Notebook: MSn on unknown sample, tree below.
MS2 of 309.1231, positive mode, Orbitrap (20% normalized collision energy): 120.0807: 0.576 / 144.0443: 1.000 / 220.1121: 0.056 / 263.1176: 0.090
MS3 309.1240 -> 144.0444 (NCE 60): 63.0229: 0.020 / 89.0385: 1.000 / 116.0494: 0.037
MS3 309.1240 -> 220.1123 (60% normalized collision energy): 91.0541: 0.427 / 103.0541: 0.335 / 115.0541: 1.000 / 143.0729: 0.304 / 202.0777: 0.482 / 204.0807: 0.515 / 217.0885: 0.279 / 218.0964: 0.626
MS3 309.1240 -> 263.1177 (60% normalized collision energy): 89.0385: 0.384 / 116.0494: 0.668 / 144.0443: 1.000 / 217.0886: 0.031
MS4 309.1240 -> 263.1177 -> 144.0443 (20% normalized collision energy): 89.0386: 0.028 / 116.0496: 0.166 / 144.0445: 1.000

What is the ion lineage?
C18H17N2O3+ -(C9H11NO2)-> C9H6NO+
C18H17N2O3+ -(CH2O2)-> C17H15N2O+ -(C8H9N)-> C9H6NO+
Precursor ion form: [M+H]+. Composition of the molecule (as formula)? C18H16N2O3. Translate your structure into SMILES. O=C(NC(Cc1ccccc1)C(=O)O)c1cc2ccccc2[nH]1. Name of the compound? 1H-indole-2-carboxylic acid L-phenylalanine.
